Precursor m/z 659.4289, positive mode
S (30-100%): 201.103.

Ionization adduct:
[2M+H]+
State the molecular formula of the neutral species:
C19H27N3O2
Product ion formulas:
201.103 C12H13N2O+
How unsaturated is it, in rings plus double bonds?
8
What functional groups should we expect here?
secondary amine, benzene ring, pyrazole
Best-matching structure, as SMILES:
c1(=O)c(CNCC2CCC(C)(C)O2)c(C)n(C)n1-c1ccccc1
MS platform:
Bruker timsTOF Pro 2
CE:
60 eV
CCS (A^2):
251.8
